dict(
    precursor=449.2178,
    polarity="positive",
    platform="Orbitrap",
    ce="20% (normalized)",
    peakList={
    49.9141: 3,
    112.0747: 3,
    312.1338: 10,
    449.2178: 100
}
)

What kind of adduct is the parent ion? [M+H]+
Neutral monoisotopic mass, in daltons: 448.2111
Formula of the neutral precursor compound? C25H28N4O4
Count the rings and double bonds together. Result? 14
SMILES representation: COc1ccc(-n2nc(N3CCCC(C(=O)NCc4cccc(OC)c4)C3)ccc2=O)cc1
Common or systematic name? 1-[1-(4-METHOXYPHENYL)-6-OXO-1,6-DIHYDROPYRIDAZIN-3-YL]-N-[(3-METHOXYPHENYL)METHYL]PIPERIDINE-3-CARBOXAMIDE
